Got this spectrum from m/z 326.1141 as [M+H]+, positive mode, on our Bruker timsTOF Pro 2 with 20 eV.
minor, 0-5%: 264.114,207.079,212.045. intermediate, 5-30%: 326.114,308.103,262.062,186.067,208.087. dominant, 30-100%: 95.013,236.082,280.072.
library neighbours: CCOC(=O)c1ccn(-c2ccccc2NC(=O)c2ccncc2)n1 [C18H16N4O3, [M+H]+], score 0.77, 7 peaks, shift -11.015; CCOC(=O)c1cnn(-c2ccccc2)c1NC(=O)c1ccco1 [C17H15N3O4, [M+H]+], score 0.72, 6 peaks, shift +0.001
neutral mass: 325.1063
formula: C17H15N3O4
smiles: CCOC(=O)c1ccn(-c2ccccc2NC(=O)c2ccoc2)n1
name: ethyl 1-[2-(furan-3-amido)phenyl]-1H-pyrazole-3-carboxylate
